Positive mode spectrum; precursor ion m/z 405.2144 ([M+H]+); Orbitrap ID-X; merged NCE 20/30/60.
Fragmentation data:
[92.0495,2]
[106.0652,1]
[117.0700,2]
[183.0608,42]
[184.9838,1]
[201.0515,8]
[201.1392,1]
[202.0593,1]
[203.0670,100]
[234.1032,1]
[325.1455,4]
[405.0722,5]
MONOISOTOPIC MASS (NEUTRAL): 404.2064. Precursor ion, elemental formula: C26H27F2N2+. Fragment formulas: 203.0670 C13H9F2+, 201.0515 C13H7F2+, 183.0608 C13H8F+. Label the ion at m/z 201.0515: C13H7F2+. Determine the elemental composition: C26H26F2N2. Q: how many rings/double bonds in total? 14. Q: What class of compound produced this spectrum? Benzene and substituted derivatives / Diphenylmethanes. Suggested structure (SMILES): c1cccc(C=CCN2CCN(C(c3ccc(F)cc3)c3ccc(F)cc3)CC2)c1. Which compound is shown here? flunarizine.
